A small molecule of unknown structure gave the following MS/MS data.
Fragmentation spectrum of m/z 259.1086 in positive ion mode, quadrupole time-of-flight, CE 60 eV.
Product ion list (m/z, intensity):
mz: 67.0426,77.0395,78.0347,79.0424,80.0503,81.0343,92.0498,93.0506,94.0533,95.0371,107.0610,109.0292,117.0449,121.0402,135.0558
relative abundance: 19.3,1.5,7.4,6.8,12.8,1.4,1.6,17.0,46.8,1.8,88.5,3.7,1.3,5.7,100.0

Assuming [M+H]+, what neutral mass results? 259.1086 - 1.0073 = 258.1013 Da.
With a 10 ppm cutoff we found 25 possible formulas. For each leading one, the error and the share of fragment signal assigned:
C14H14N2O3 +3.4 ppm, 95%
C8H15N6O2P +7.4 ppm, 95%
C7H11FN8O2 +9.4 ppm, 95%
Coverage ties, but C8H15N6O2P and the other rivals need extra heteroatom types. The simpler C14H14N2O3 is right (+3.4 ppm; RDBE 9).
Identify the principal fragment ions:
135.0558 C7H7N2O+, loss of C7H8O2
107.0610 C6H7N2+, loss of C8H8O3
94.0533 C5H6N2+, loss of C9H9O3
80.0503 C5H6N+, loss of C9H9NO3
78.0347 C5H4N+, loss of C9H11NO3
For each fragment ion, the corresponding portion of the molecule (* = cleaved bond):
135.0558 *CC(=O)Nc1cccnc1
94.0533 *Nc1cccnc1
80.0503 *c1cccnc1
78.0347 *c1cccnc1
Formula C14H14N2O3 - structure COc1ccc(OCC(=O)Nc2cccnc2)cc1.
